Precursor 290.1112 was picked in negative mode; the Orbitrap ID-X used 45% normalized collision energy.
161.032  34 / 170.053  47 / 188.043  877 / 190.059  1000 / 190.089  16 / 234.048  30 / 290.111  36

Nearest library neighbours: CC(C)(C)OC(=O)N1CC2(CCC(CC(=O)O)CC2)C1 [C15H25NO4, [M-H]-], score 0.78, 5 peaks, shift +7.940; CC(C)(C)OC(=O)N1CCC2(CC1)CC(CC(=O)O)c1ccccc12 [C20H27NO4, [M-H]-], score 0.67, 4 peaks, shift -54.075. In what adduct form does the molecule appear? [M-H]-. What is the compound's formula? C12H16F3N3O2. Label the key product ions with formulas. 190.059 C7H7F3N3-; 188.043 C7H5F3N3-. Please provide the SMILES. CC(C)(C)OC(=O)N1CCc2c(C(F)(F)F)n[nH]c2C1.
